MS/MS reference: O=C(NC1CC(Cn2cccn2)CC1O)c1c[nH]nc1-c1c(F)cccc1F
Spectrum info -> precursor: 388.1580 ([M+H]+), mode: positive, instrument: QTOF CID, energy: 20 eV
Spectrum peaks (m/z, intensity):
388.1587;645
370.1482;999
320.1213;130
224.0638;24
207.0369;870
182.1293;395
165.1030;27
164.1188;62
147.0920;173
114.0917;50
96.0814;27
69.0453;33
CCS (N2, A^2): 186.7
